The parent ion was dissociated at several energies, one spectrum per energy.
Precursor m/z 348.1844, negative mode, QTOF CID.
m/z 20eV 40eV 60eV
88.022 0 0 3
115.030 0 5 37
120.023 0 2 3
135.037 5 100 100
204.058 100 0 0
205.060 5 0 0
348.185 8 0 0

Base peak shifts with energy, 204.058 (C10H7FN3O-) first, then 135.037 (C7H4FN2-) at the top of the ramp.
Name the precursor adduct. [M-H]-. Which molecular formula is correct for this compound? C17H24FN5O2. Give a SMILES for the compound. CN(CCN1CCOCC1)C(=O)NCCNc1cccc(F)c1C#N.
